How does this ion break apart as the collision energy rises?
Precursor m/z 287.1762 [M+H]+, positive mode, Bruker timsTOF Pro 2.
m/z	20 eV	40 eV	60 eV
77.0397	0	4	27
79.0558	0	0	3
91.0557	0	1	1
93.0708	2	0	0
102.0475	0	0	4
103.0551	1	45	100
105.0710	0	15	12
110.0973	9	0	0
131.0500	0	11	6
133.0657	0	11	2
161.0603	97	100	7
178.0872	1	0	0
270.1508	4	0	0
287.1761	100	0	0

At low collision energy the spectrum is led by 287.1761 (C17H23N2O2+); at high energy, 103.0551 (C8H7+) takes over.
Fragments: 161.0603 C10H9O2+, 133.0657 C9H9O+, 131.0500 C9H7O+, 105.0710 C8H9+, 103.0551 C8H7+, 77.0397 C6H5+
Formula: C17H22N2O2
Smiles: c12c(cccc1C(=O)NC1CC(N)C13CCC3)COCC2
